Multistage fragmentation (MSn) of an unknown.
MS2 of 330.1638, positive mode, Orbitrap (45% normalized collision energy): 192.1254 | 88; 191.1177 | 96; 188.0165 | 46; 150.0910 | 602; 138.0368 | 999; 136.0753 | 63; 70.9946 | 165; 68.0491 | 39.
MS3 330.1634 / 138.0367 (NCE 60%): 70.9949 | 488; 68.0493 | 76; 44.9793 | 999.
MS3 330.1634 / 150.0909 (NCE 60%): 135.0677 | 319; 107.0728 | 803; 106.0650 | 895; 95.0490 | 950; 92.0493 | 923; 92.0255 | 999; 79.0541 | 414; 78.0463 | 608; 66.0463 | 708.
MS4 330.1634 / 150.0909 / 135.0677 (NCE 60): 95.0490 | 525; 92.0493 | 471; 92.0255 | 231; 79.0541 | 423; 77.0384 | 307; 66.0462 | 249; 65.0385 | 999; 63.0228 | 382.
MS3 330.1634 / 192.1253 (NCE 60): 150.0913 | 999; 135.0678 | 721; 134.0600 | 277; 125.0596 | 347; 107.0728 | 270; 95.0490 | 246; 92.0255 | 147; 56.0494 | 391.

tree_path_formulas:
C18H24N3OS+, minus C11H16N2O gives C7H8NS+
C18H24N3OS+, minus C9H12N2S gives C9H12NO+, minus CH3 gives C8H9NO+
C18H24N3OS+, minus C7H8NS gives C11H16N2O+
{"adduct": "[M+H]+", "formula": "C18H23N3OS", "smiles": "COc1cccc(N2CCN(Cc3csc(C4CC4)n3)CC2)c1"}
